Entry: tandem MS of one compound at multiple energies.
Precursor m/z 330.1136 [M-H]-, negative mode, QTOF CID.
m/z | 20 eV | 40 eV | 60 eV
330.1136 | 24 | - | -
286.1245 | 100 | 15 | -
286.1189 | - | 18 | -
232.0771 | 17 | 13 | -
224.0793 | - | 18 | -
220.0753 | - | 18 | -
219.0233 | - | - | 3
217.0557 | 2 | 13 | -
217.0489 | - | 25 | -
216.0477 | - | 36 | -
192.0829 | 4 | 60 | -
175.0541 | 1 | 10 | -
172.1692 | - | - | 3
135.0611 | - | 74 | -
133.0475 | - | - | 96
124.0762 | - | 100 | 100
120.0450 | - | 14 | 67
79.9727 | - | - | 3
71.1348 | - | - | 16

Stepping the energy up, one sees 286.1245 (C17H17FNO2-) lose its lead to 124.0762 (C7H10NO-).
Fragments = 286.1245 C17H17FNO2-; 217.0489 C12H9O4-; 192.0829 C11H11FNO-; 135.0611 C9H8F-; 133.0475 C9H6F-; 124.0762 C7H10NO-; 120.0450 C7H6NO-
Formula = C18H18FNO4
Smiles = CN(Cc1cc(C(=O)O)c(C)o1)C(=O)C1CC1c1ccc(F)cc1
